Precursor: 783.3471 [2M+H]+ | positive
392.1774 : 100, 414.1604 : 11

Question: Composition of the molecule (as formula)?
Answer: C23H22FN3O2
Question: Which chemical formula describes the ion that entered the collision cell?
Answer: C46H45F2N6O4+
Question: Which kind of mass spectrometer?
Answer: Bruker timsTOF Pro 2
Question: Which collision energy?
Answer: 20 eV
Question: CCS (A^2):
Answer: 265.6
